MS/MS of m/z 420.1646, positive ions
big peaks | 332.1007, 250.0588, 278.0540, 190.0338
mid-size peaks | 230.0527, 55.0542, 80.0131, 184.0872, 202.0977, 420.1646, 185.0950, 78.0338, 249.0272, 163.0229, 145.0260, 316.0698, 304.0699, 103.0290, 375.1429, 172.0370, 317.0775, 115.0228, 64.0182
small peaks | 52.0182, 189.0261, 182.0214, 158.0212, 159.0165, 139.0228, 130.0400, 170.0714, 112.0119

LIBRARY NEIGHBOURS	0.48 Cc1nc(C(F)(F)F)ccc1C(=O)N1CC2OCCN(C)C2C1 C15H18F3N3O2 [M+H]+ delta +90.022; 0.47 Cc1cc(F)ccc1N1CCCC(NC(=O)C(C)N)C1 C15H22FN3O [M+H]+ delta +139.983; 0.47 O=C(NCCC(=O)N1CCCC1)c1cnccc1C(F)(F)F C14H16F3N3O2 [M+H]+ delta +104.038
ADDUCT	[M+H]+
NEUTRAL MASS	419.1569
CANDIDATE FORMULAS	C11H22F4N9O2P (+0.7 ppm), C20H20F3N5O2 (+1.0 ppm), C14H22F5N5O4 (-4.5 ppm); 72 CHNOPSFCl formulas within 5 ppm
FORMULA	C20H20F3N5O2
RDBE	12
SMILES	CC(NCc1nc2ccc(Oc3cc(F)c(F)c(F)c3)nc2n1C1CCC1)C(N)=O
INSTRUMENT	Orbitrap ID-X, MSn scans merged into one pseudo-MS2
COLLISION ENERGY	NCE 20/30/40/60 merged
